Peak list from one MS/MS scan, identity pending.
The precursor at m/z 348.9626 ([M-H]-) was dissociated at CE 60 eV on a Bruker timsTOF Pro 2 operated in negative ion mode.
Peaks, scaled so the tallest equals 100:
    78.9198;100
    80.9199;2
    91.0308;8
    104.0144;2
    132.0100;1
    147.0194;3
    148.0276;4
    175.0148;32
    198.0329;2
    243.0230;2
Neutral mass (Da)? 349.9702
Which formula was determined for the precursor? C14H7BrFN2O3-
Major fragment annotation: 175.0148 C8H3N2O3-, 148.0276 C7H4N2O2-, 147.0194 C7H3N2O2-, 78.9198 Br-
Assignment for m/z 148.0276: C7H4N2O2-
Which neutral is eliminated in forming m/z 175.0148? C6H4BrF
Signature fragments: 78.9198 = bromide
Composition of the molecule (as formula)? C14H8BrFN2O3
Rings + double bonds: 11
Moieties: amide, benzene ring, aryl fluoride, aryl bromide
Any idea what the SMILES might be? N(C(=O)c1cc(F)cc(Br)c1)c1ccc2oc(=O)[nH]c2c1
